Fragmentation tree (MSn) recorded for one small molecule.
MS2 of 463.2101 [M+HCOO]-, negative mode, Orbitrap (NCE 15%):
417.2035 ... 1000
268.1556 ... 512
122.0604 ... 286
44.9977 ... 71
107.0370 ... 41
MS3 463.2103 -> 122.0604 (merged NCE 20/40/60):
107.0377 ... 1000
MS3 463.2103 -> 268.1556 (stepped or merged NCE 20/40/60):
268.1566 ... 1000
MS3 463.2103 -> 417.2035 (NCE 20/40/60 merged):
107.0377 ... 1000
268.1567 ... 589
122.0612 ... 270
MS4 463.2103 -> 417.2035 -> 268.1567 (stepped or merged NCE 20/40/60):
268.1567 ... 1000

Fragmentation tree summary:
C24H27N6O4- -(C17H19N5O3)-> C7H8NO-
C24H27N6O4- -(CH2O2)-> C23H25N6O2- -(C8H7NO2)-> C15H18N5-
1. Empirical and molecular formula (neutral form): C23H26N6O2
2. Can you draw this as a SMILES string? COc1ccccc1NC(=O)Nc1cccc(-c2ccc(N3CCN(C)CC3)nn2)c1
